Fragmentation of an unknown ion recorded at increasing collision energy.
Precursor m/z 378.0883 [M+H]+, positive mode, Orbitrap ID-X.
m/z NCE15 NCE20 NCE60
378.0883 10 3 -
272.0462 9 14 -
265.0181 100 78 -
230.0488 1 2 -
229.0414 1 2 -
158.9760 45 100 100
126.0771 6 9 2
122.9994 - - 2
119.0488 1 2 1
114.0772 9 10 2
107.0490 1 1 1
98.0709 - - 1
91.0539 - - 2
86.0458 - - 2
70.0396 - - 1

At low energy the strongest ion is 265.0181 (C14H11Cl2O+), but at high energy 158.9760 (C7H5Cl2+) outgrows it.
1. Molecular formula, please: C17H17Cl2N5O
2. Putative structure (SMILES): CCn1nnc(NCc2ccccc2OCc2ccc(Cl)cc2Cl)n1
3. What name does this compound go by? N-{2-[(2,4-dichlorobenzyl)oxy]benzyl}-2-ethyl-2H-tetrazol-5-amine
